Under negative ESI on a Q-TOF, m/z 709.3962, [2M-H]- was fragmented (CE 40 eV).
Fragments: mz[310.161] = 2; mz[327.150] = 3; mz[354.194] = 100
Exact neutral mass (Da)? 355.2008
Identify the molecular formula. C19H25N5O2
